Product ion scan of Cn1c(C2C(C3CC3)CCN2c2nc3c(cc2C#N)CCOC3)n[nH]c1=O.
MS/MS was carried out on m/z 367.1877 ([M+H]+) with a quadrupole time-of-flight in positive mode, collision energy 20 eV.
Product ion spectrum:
# HIGH (>30%)
367.1887 [C19H23N6O2+], 268.1454 [C16H18N3O+]
# MID (5-30%)
192.1137 [C10H14N3O+], 188.0824 [C10H10N3O+], 180.1138 [C9H14N3O+]
# LOW (<5%)
254.1296 [C15H16N3O+]
Ion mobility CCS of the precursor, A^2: 189.4
